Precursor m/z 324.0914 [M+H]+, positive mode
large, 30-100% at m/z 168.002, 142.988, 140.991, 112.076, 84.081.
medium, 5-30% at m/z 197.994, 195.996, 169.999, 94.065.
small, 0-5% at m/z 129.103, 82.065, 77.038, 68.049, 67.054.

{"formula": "C15H15ClFN3O2", "diagnostic_ions": "84.081 = tetrahydropyridinium (piperidine type); 77.038 = phenyl", "smiles": "NC(=O)C1CCN(C(=O)c2[nH]c3ccc(F)cc3c2Cl)CC1", "name": "1-(3-chloro-5-fluoro-1H-indole-2-carbonyl)piperidine-4-carboxamide", "instrument": "Bruker timsTOF Pro 2", "collision_energy": "60 eV", "ccs": "170.0"}
